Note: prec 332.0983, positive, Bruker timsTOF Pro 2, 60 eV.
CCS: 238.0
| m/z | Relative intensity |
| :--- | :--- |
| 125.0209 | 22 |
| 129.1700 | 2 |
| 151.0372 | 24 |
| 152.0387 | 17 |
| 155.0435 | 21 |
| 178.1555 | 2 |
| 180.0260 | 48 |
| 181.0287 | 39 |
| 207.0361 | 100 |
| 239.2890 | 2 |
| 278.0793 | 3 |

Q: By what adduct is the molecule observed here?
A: [M+Na]+
Q: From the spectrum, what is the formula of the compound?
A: C15H14F3N3O
Q: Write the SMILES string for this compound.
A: O=C(c1c[nH]nc1-c1c(F)cccc1F)N1CCCC1CF
Q: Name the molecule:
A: 3-(2,6-difluorophenyl)-4-[2-(fluoromethyl)pyrrolidine-1-carbonyl]-1H-pyrazole
